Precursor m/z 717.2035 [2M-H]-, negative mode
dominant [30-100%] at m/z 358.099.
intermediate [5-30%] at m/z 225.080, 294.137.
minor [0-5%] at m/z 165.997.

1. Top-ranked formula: C16H17N5O3S
2. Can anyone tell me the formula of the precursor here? C32H33N10O6S2-
3. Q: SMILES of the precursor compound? N#Cc1ccccc1S(=O)(=O)N1CCCC(c2cc(C(N)=O)[nH]n2)C1
4. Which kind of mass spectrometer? Bruker timsTOF Pro 2
5. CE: stepped 20/40/60 eV
6. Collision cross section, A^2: 236.4
